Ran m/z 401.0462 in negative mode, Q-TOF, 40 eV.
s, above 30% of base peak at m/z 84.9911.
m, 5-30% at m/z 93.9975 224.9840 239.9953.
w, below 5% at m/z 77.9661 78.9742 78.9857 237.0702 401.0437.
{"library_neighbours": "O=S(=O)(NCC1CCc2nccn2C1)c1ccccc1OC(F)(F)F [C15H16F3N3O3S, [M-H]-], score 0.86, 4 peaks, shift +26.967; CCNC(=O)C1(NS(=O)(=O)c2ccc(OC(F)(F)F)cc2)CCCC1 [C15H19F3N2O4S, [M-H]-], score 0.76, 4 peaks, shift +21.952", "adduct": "[M-H]-", "formula": "C13H17F3N2O5S2", "rdbe": "5", "smiles": "CS(=O)(=O)NC1CCCN(S(=O)(=O)c2ccccc2OC(F)(F)F)C1"}
